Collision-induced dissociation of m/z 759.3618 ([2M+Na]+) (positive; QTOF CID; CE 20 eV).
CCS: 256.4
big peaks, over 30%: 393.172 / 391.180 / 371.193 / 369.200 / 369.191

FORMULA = C19H29ClN2O3
PRECURSOR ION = C38H58Cl2N4NaO6+
